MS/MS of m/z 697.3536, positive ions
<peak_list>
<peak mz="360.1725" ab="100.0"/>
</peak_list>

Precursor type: [2M+Na]+
Chemical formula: C17H27N3O2S
Instrument: Bruker timsTOF Pro 2
Collision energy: stepped 20/40/60 eV
CCS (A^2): 265.0
